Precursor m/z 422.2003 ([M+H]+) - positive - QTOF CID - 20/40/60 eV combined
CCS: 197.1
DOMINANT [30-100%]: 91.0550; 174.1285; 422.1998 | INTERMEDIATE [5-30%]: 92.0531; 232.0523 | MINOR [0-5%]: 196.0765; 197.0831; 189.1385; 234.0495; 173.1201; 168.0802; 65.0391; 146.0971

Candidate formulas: C14H27N7O8 (+2.2 ppm), C25H28ClN3O (+2.2 ppm), C16H33F2NO7S (-3.7 ppm); 114 CHNOPSFCl formulas within 10 ppm. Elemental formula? C25H28ClN3O. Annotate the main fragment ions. 232.0523 C13H11ClNO+, 174.1285 C12H16N+, 91.0550 C7H7+. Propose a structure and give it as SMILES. C1CN(Cc2ccccc2)CCC1NCc1cc(Cl)ccc1OCc1cccnc1.
